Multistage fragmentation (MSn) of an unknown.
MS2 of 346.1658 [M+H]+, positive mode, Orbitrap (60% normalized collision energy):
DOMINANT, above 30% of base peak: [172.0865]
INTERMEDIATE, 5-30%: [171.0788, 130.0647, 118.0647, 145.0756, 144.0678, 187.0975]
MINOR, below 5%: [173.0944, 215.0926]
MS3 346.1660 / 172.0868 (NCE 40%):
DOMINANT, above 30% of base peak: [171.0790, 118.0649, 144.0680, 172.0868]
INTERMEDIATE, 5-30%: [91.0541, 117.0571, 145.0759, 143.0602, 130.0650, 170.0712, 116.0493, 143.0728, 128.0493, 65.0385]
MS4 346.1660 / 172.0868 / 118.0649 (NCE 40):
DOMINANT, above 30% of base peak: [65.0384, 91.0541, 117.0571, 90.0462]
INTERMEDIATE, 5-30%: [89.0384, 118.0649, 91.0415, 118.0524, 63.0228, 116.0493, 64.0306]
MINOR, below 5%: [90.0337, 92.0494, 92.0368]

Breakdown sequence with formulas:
C20H20N5O+, minus C10H10N2O gives C10H10N3+, minus C2H2N2 gives C8H8N+
1. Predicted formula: C20H19N5O
2. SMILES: Cn1nccc1-c1ccc(CNC(=O)Cn2ccc3ccccc32)cn1
